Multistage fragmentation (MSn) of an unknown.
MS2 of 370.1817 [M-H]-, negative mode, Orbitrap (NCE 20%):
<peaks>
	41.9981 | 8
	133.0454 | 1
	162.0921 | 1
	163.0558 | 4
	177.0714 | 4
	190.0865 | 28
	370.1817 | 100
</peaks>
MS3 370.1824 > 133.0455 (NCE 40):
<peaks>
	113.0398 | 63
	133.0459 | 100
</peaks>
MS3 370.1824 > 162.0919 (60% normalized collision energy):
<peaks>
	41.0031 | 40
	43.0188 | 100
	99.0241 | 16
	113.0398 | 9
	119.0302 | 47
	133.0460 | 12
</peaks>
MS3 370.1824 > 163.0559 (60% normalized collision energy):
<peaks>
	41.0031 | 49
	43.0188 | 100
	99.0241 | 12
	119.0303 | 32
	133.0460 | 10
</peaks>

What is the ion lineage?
C22H25FNO3- -(C13H19NO3)-> C9H6F-
C22H25FNO3- -(C12H13FO2)-> C10H12NO-
Question: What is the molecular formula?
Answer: C22H26FNO3
Question: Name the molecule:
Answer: N-[2-(3,5-dimethylphenyl)-2-hydroxyethyl]-4-(4-fluorophenyl)oxane-4-carboxamide
Question: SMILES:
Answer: Cc1cc(C)cc(C(O)CNC(=O)C2(c3ccc(F)cc3)CCOCC2)c1
